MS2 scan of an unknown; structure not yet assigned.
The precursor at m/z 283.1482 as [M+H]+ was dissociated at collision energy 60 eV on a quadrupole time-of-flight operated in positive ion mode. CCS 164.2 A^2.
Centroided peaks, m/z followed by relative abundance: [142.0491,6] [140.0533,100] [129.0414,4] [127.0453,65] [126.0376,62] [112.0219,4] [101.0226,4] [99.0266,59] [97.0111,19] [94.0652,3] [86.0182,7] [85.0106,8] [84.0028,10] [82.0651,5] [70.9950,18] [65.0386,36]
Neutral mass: 282.1402. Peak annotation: 140.0533 C7H10NS+, 127.0453 C6H9NS+, 126.0376 C6H8NS+, 97.0111 C5H5S+, 65.0386 C5H5+. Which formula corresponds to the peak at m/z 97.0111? C5H5S+. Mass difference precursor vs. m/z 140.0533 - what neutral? C7H13NO2. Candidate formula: C14H22N2O2S. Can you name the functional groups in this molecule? amide; thiazole. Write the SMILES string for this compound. CCOC1CC(C(=O)NCCc2sc(C)nc2C)C1.
